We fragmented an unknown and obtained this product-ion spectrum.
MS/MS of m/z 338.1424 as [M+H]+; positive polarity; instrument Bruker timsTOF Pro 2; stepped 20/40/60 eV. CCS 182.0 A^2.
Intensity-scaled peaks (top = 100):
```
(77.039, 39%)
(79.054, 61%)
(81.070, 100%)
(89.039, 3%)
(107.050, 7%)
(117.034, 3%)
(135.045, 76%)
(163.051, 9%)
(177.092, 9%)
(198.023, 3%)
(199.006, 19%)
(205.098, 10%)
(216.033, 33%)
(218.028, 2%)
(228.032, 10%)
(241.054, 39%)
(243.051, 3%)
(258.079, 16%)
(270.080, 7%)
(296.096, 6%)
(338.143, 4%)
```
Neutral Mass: 337.1348
Precursor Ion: C17H24NO4S+
Fragments: 241.054 C11H13O4S+; 135.045 C8H7O2+; 81.070 C6H9+; 79.054 C6H7+; 77.039 C6H5+
Diagnostic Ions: 77.039 = phenyl
Formula: C17H23NO4S
Rdbe: 7
Groups: ester; sulfonamide; benzene ring
Smiles: Cc1ccc(S(=O)(=O)NCC2C=CCC2)cc1C(=O)OC(C)C
